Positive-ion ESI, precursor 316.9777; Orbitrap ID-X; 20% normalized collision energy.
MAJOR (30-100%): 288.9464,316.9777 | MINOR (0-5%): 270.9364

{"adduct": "[M+H]+", "formula": "C10H9IN2O2", "precursor_ion": "C10H10IN2O2+", "groups": "ester; pyridine; imidazole", "name": "ethyl 3-iodoimidazo[1,2-a]pyridine-8-carboxylate", "smiles": "CCOC(=O)c1cccn2c(I)cnc12"}
